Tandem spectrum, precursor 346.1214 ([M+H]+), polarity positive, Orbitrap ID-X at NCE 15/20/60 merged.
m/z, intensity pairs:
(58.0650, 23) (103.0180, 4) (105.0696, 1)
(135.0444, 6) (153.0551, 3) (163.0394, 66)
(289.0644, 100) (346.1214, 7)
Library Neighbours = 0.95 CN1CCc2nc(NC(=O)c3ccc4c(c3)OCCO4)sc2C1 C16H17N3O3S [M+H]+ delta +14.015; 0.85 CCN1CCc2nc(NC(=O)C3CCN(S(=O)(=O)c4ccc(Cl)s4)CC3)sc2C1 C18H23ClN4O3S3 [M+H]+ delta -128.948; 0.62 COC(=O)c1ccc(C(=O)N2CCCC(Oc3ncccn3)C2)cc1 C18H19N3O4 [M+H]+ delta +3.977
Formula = C17H19N3O3S
Precursor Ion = C17H20N3O3S+
Fragments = 289.0644 C14H13N2O3S+; 163.0394 C9H7O3+; 135.0444 C8H7O2+; 103.0180 C7H3O+; 58.0650 C3H8N+
Name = METHYL 4-({5-ETHYL-4H,5H,6H,7H-[1,3]THIAZOLO[5,4-C]PYRIDIN-2-YL}CARBAMOYL)BENZOATE
Smiles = CCN1CCc2nc(NC(=O)c3ccc(C(=O)OC)cc3)sc2C1
